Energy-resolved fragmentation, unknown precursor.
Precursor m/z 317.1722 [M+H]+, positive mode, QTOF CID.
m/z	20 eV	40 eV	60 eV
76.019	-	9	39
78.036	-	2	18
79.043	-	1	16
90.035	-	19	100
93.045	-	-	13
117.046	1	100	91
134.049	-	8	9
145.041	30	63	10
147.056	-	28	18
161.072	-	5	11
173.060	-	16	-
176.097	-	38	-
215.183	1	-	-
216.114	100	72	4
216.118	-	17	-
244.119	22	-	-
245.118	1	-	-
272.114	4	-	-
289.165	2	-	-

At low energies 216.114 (C12H14N3O+) dominates the spectrum; 90.035 (C6H4N+) does so at high energies.
Formula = C15H20N6O2
Smiles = CCNC(=O)C(NC(=O)c1cncc(-n2ccnn2)c1)C(C)C
